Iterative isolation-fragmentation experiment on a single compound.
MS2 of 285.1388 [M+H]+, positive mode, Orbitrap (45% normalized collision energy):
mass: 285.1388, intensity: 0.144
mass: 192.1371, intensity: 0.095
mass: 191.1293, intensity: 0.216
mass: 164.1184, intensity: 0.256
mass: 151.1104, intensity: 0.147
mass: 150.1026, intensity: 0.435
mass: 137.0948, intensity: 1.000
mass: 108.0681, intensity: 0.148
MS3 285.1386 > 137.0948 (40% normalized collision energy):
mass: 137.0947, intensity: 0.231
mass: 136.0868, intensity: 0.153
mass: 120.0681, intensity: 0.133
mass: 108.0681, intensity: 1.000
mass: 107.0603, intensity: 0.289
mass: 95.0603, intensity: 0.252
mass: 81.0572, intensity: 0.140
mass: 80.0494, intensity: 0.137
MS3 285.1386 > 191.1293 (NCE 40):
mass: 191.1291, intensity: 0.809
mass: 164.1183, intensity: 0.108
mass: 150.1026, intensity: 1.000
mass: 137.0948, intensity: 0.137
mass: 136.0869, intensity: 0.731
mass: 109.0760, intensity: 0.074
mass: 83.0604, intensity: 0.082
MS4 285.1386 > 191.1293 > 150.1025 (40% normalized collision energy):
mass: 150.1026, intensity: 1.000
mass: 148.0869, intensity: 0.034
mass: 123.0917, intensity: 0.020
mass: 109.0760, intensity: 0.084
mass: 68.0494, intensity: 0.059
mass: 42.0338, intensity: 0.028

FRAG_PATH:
C12H21N4O2S+ -(C5H10NO2S)-> C7H11N3+
C12H21N4O2S+ -(C2H6O2S)-> C10H15N4+ -(C2H3N)-> C8H12N3+
{"formula": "C12H20N4O2S", "smiles": "CCS(=O)(=O)N1CCN(c2cc(C)nc(C)n2)CC1"}
